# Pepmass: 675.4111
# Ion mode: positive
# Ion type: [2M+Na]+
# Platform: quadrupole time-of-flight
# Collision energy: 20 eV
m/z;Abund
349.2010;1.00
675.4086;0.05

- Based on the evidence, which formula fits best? C19H26N4O
